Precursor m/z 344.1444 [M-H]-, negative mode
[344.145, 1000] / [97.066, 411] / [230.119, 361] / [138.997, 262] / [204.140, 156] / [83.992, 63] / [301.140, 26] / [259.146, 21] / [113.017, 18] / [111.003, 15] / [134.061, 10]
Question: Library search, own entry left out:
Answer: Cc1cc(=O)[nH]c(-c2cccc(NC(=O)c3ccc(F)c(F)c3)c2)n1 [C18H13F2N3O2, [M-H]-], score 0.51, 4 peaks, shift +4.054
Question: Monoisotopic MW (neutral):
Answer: 345.1511
Question: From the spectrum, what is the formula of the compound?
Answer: C18H23N3O2S
Question: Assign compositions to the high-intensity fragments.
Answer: 230.119 C14H16NO2-, 138.997 C5H3N2OS-, 97.066 C6H9O-
Question: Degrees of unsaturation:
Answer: 9
Question: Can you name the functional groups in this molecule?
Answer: alcohol, urea, benzene ring, thiazole
Question: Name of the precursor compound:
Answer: 1-{[1-(hydroxymethyl)cyclopentyl](phenyl)methyl}-3-[(1,3-thiazol-2-yl)methyl]urea
Question: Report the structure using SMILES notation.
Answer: O=C(NCc1nccs1)NC(c1ccccc1)C1(CO)CCCC1
Question: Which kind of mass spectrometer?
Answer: Bruker timsTOF Pro 2
Question: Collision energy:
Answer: 20 eV
Question: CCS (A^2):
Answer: 184.1
